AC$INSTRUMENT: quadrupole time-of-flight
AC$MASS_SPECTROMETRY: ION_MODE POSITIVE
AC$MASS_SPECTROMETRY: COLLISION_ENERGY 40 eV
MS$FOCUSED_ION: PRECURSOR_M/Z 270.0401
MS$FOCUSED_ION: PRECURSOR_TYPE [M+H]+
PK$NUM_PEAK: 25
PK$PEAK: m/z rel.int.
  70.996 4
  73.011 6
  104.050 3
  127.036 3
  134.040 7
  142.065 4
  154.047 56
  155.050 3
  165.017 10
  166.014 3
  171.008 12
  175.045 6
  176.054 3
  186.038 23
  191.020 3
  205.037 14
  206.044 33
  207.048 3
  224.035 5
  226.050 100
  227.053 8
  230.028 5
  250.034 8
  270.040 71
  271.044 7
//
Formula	C12H9F2NO2S
Smiles	Cc1nc(-c2ccc(C(F)F)cc2)sc1C(=O)O
